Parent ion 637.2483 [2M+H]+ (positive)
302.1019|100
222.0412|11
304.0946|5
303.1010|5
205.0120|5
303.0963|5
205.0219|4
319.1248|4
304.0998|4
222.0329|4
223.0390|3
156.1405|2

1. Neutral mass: 318.1202
2. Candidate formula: C17H19FN2OS
3. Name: N-(4-aminocyclohexyl)-4-(4-fluorophenyl)thiophene-2-carboxamide
4. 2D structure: NC1CCC(NC(=O)c2cc(-c3ccc(F)cc3)cs2)CC1
5. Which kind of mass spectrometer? Bruker timsTOF Pro 2
6. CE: 40 eV
7. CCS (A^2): 276.9
